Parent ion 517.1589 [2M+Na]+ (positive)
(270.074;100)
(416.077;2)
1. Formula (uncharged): C13H13NO4
2. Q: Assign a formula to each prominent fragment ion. 270.074 C13H13NNaO4+
3. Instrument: Bruker timsTOF Pro 2
4. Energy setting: stepped 20/40/60 eV
5. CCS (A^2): 221.3
